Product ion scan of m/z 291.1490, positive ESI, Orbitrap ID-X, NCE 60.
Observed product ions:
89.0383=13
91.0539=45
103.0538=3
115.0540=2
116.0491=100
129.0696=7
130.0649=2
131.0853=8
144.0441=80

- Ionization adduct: [M+H]+
- Neutral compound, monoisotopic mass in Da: 290.1419
- Formula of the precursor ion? C19H19N2O+
- Formula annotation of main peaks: 144.0441 C9H6NO+, 131.0853 C10H11+, 129.0696 C10H9+, 116.0491 C8H6N+, 103.0538 C8H7+, 91.0539 C7H7+, 89.0383 C7H5+
- m/z 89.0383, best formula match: C7H5+
- For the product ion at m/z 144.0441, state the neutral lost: C10H13N
- Peaks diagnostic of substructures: 91.0539 = benzyl/tropylium
- Provide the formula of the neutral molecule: C19H18N2O
- How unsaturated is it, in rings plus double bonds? 12
- Substructures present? amide; nitrile; benzene ring; pyrrolidine
- What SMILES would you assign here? Cc1c(C#N)cccc1C(=O)N1CCC(c2ccccc2)C1
- Annotated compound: 2-methyl-3-(3-phenylpyrrolidine-1-carbonyl)benzonitrile
